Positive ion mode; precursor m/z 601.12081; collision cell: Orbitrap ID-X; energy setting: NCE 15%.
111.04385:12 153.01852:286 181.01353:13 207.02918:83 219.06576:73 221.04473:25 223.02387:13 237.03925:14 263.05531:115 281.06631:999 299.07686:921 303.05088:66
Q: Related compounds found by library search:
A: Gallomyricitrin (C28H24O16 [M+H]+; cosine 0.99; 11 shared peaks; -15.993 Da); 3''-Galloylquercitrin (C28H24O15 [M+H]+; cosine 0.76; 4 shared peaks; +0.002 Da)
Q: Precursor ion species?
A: [M+H]+
Q: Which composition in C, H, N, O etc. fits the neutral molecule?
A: C28H24O15
Q: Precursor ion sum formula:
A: C28H25O15+
Q: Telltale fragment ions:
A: 153.01852 = flavonoid A-ring RDA ion (1,3A+)
Q: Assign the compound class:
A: Flavonoid glycosides
Q: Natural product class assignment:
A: Shikimates and Phenylpropanoids; Flavonoids; Flavonols
Q: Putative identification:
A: 2''-O-Galloylquercitrin
Q: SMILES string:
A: CC1OC(Oc2c(-c3ccc(O)c(O)c3)oc3cc(O)cc(O)c3c2=O)C(OC(=O)c2cc(O)c(O)c(O)c2)C(O)C1O
